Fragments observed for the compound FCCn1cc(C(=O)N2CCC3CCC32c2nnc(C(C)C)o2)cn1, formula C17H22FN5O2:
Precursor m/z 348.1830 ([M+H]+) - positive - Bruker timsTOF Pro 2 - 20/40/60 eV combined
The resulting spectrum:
BIG PEAKS, 30-100%: 141.047 [C6H6FN2O+] | MID-SIZE PEAKS, 5-30%: 95.025 / 278.142 [C13H17FN5O+] / 348.184 [C17H23FN5O2+] | SMALL PEAKS, 0-5%: 190.135
